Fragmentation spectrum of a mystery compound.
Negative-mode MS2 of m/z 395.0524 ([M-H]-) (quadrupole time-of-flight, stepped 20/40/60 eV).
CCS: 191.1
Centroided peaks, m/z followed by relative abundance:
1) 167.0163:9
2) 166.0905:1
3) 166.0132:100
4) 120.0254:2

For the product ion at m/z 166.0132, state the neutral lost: C9H11NO4S. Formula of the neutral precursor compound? C17H17FN2O4S2. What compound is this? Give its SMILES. Fc1ccc2sc(CCNS(=O)(=O)c3ccc(OC)c(OC)c3)nc2c1.
